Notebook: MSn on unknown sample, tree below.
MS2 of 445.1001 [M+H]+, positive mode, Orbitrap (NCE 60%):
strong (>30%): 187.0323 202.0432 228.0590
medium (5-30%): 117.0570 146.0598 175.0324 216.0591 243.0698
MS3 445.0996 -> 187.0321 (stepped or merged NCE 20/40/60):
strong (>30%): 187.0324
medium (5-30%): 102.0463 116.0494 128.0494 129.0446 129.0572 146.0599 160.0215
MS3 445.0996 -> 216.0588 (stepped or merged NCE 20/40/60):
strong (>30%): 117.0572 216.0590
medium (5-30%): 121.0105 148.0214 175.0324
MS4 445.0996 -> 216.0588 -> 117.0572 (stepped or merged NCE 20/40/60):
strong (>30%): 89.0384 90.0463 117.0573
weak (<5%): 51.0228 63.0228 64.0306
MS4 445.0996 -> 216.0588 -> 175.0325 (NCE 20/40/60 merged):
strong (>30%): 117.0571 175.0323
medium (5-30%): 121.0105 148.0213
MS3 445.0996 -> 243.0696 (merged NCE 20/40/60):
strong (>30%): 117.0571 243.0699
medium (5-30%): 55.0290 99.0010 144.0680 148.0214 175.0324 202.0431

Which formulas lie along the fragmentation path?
C20H21N4O4S2+ -(C9H11NO4S)-> C11H10N3S+ -(C2H3N)-> C9H7N2S+
C20H21N4O4S2+ -(C8H10O4S)-> C12H11N4S+
{"formula": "C20H20N4O4S2", "name": "2,5-DIMETHOXY-N-({2-METHYL-6-PHENYLIMIDAZO[2,1-B][1,3,4]THIADIAZOL-5-YL}METHYL)BENZENE-1-SULFONAMIDE", "smiles": "COc1ccc(OC)cc1S(=O)(=O)NCc1c(-c2ccccc2)nc2sc(C)nn12"}
